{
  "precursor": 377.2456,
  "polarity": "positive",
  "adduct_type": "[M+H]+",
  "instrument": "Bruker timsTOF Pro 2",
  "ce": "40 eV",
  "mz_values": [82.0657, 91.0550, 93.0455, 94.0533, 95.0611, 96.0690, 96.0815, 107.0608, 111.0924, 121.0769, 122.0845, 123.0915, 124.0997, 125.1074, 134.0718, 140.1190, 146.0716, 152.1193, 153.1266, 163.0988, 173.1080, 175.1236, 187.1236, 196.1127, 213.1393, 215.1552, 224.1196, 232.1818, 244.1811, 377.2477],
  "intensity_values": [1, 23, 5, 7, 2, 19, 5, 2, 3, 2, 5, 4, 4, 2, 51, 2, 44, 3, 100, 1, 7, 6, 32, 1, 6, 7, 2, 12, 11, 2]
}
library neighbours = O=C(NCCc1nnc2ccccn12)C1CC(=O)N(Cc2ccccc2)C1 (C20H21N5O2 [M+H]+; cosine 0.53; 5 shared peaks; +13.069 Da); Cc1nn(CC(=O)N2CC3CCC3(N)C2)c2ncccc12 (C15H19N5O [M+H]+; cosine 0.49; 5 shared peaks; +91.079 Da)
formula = C22H28N6
precursor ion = C22H29N6+
groups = secondary amine; tertiary amine; benzene ring; pyridine; piperazine; pyrrolidine
smiles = c1ccc(CN2CCN3CC(NCCc4nnc5ccccn45)CC3C2)cc1
